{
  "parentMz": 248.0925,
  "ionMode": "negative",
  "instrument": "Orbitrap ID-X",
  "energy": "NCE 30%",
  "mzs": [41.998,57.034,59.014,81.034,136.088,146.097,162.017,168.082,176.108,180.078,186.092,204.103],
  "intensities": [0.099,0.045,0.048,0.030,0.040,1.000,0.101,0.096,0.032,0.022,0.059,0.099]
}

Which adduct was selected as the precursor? [M-H]-. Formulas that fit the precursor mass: C11H17F2NOS (-0.5 ppm), C13H15NO4 (-1.3 ppm), C8H16ClN5O2 (+2.1 ppm), C7H16N5O3P (+2.8 ppm), C8H15F4NO3 (+3.9 ppm); 6 CHNOPSFCl formulas within 5 ppm. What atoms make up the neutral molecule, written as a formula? C13H15NO4. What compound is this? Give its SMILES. CC1OCC(=O)N(Cc2ccccc2)C1C(=O)O.
